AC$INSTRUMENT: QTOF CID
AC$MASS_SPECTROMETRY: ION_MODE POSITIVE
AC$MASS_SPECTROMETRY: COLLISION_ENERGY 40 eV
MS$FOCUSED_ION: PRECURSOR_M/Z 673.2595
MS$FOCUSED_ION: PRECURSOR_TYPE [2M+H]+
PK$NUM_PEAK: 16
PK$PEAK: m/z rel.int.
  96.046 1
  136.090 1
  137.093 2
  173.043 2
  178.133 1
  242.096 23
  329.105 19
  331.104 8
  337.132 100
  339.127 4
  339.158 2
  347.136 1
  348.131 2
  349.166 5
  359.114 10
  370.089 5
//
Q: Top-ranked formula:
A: C15H20N4O3S
Q: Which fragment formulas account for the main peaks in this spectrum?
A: 242.096 C10H16N3O2S+
Q: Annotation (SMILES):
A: CC(C)n1cnc(S(=O)(=O)N2CCC(Oc3cccnc3)C2)c1
Q: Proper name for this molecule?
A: 3-[(1-{[1-(propan-2-yl)-1H-imidazol-4-yl]sulfonyl}pyrrolidin-3-yl)oxy]pyridine
